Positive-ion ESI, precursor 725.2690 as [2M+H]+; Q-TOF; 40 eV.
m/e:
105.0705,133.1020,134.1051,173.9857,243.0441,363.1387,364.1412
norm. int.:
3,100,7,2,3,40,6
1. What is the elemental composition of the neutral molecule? C18H22N2O4S
2. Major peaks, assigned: 133.1020 C10H13+
3. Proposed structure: CC(C)c1ccc(CN(C(=O)c2coc(S(N)(=O)=O)c2)C2CC2)cc1
